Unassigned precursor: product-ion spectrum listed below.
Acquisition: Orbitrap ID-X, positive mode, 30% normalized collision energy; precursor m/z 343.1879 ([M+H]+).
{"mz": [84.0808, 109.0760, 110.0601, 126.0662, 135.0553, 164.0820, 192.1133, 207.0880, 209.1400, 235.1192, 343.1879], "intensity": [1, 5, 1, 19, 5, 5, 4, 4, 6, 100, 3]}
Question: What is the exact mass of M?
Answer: 342.1804
Question: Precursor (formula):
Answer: C17H23N6O2+
Question: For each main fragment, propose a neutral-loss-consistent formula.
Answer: 235.1192 C11H15N4O2+, 209.1400 C10H17N4O+, 207.0880 C9H11N4O2+, 192.1133 C10H14N3O+, 164.0820 C8H10N3O+, 135.0553 C7H7N2O+, 126.0662 C5H8N3O+, 109.0760 C6H9N2+
Question: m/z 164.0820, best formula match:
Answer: C8H10N3O+
Question: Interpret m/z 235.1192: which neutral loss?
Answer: C6H8N2
Question: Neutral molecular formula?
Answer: C17H22N6O2
Question: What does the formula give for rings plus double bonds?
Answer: 10
Question: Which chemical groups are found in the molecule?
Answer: urea; pyridine; piperidine
Question: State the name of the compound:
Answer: 4-(3-cyclopropyl-5-hydroxy-1H-1,2,4-triazol-1-yl)-N-[(pyridin-4-yl)methyl]piperidine-1-carboxamide
Question: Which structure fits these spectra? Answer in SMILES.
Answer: O=C(NCc1ccncc1)N1CCC(n2nc(C3CC3)[nH]c2=O)CC1
